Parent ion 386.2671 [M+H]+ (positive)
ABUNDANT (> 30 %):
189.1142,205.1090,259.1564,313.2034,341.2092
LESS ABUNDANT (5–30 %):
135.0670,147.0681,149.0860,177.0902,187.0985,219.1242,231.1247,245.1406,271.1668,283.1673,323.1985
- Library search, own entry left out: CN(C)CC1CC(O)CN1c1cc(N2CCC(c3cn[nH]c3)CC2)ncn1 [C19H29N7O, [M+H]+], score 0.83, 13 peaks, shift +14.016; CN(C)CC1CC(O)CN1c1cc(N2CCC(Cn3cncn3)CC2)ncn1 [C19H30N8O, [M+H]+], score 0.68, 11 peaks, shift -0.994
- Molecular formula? C20H31N7O
- The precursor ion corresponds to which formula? C20H32N7O+
- Peak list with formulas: 341.2092 C18H25N6O+; 259.1564 C14H19N4O+; 231.1247 C12H15N4O+; 205.1090 C10H13N4O+; 189.1142 C10H13N4+
- Structure, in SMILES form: C1C(O)CC(CN(C)C)N1c1cc(N2CCC(Cc3ccn[nH]3)CC2)ncn1
- Instrument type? Bruker timsTOF Pro 2
- Which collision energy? 60 eV
- Collision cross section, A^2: 205.1
